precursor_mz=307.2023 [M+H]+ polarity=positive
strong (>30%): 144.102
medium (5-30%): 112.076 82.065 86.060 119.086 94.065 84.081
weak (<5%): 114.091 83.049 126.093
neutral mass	306.1943
candidate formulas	C10H26N8OS (0.0 ppm), C17H26N2O3 (+2.2 ppm), C11H27N6O2P (+5.6 ppm), C14H30N2O3S (-8.8 ppm); 14 CHNOPSFCl formulas within 10 ppm
formula	C17H26N2O3
fragments	144.102 C7H14NO2+; 119.086 C9H11+; 114.091 C6H12NO+; 112.076 C6H10NO+; 94.065 C6H8N+; 86.060 C4H8NO+; 84.081 C5H10N+; 82.065 C5H8N+
rdbe	6
groups	amide, alcohol, methoxy, tertiary amine, benzene ring, pyrrolidine
name	2-[(2S,4S)-2-(hydroxymethyl)-4-methoxypyrrolidin-1-yl]-N-[2-(2-methylphenyl)ethyl]acetamide
smiles	COC1CC(CO)N(CC(=O)NCCc2ccccc2C)C1
instrument	Bruker timsTOF Pro 2
collision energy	40 eV
ccs	172.0
